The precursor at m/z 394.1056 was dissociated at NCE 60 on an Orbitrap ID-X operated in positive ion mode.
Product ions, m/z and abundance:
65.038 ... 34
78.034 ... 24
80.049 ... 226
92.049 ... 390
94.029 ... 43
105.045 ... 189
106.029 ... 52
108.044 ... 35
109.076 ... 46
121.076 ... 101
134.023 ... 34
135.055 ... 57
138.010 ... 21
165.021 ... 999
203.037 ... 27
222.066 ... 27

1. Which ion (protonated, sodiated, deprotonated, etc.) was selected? [M+H]+
2. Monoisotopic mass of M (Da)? 393.0993
3. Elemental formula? C20H16ClN5O2
4. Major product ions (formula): 165.021 C8H6ClN2+; 92.049 C6H6N+; 80.049 C5H6N+
5. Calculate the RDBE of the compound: 15
6. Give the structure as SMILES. O=C(NCc1cccnc1)c1cccn1Cc1noc(-c2ccc(Cl)cc2)n1
7. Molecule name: 1-{[5-(4-CHLOROPHENYL)-1,2,4-OXADIAZOL-3-YL]METHYL}-N-[(PYRIDIN-3-YL)METHYL]-1H-PYRROLE-2-CARBOXAMIDE
